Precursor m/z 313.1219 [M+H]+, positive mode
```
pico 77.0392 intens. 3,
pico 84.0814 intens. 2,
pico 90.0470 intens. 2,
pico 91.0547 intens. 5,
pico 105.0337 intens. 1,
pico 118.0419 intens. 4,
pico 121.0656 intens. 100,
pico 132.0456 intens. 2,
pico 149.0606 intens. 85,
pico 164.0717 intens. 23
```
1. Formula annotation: C14H20N2O4S
2. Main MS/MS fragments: 164.0717 C9H10NO2+, 149.0606 C9H9O2+, 121.0656 C8H9O+, 118.0419 C8H6O+, 91.0547 C7H7+
3. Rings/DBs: 6
4. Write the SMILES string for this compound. COC(=O)c1ccc(CNS(=O)(=O)N2CCCC2C)cc1
5. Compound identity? methyl 4-({[(2-methylpyrrolidin-1-yl)sulfonyl]amino}methyl)benzoate
6. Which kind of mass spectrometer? Bruker timsTOF Pro 2
7. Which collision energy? 40 eV
8. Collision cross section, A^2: 165.1
